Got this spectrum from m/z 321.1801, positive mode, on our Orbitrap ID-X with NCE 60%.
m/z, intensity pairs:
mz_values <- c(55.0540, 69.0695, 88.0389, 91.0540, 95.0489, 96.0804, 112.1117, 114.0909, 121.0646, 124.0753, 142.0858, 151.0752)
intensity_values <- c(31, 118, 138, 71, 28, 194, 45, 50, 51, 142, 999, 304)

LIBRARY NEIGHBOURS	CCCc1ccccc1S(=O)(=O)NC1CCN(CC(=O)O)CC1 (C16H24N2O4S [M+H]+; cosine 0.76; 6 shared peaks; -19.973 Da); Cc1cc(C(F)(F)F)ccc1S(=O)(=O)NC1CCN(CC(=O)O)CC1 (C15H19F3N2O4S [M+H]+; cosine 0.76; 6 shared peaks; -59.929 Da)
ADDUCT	[M+H]+
NEUTRAL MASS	320.1736
FORMULA	C17H24N2O4
SMILES	CCOc1ccc(NC(=O)CC(C(=O)O)N2CCCCC2)cc1
